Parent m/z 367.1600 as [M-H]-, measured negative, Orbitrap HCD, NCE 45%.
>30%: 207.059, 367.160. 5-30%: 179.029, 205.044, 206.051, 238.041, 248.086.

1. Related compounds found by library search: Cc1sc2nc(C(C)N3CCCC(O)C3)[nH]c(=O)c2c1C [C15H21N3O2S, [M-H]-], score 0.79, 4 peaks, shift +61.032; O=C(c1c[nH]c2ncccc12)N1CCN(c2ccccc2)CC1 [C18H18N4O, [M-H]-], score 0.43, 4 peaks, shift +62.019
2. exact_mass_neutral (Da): 368.1671
3. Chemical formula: C20H24N4OS
4. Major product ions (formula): 248.086 C12H14N3OS-; 207.059 C10H11N2OS-; 206.051 C10H10N2OS-; 205.044 C10H9N2OS-; 179.029 C8H7N2OS-
5. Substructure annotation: primary amine, tertiary amine, benzene ring, pyrrolidine, thiophene, pyrimidine
6. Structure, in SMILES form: c12nc(C(C)N3CC(N)C(c4ccccc4)C3)[nH]c(=O)c1c(C)c(C)s2
